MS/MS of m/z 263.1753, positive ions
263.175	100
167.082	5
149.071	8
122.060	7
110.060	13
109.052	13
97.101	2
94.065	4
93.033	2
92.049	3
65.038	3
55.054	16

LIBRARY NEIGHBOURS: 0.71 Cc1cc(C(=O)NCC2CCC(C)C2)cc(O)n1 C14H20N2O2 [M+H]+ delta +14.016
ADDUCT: [M+H]+
FORMULA: C15H22N2O2
PRECURSOR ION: C15H23N2O2+
FRAGMENTS: 167.082 C8H11N2O2+, 149.071 C8H9N2O+, 110.060 C6H8NO+, 109.052 C6H7NO+, 94.065 C6H8N+, 92.049 C6H6N+, 55.054 C4H7+
SMILES: Cc1cc(C(=O)N(C)CC2CCCCC2)cc(=O)[nH]1
INSTRUMENT: Orbitrap ID-X
COLLISION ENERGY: NCE 20/60 merged
